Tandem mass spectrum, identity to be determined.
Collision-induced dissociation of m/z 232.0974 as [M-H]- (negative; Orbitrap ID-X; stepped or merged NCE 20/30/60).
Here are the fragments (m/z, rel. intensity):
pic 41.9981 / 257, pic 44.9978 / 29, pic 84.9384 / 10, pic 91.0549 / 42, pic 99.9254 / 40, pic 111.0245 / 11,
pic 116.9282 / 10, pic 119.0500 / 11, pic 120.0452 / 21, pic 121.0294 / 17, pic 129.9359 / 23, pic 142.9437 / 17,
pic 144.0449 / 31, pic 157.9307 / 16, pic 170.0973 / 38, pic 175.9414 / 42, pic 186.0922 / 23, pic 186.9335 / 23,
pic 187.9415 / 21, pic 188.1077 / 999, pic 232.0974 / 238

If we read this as [M-H]-, the neutral should be 232.0974 + 1.0073 = 233.1047 Da.
Tolerance 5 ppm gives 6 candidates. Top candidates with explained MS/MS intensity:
C11H17F2NS -1.3 ppm, 3%
C8H16ClN5O +1.5 ppm, 19%
C7H16N5O2P +2.2 ppm, 22%
C13H15NO3 -2.2 ppm, 87%
C6H12FN7O2 +4.4 ppm, 25%
Peak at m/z 188.1077: consistent with C12H14NO- from C13H15NO3, impossible for C6H12FN7O2.
The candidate C13H15NO3 wins on explained fragment intensity; error -2.2 ppm, RDBE 7.
Given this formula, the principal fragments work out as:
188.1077 C12H14NO-, loss of carbon dioxide (CO2)
170.0973 C12H12N-, loss of CH2O3
144.0449 C9H6NO-, loss of C4H8O2
91.0549 C7H7-, loss of C6H7NO3
41.9981 CNO-, loss of C12H14O2; cyanate
Fragment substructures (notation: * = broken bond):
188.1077 *C(C(C)C)N1Cc2ccccc2C1=O
144.0449 *C(*)N1Cc2ccccc2C1=O
91.0549 *Cc1ccccc1*
Structural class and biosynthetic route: Alkaloids / Pseudoalkaloids / Isoindole alkaloids
Result: (2R)-3-methyl-2-(1-oxo-2,3-dihydro-1H-isoindol-2-yl)butanoic acid | C13H15NO3 | C(C(=O)O)(C(C)C)N1Cc2ccccc2C1=O
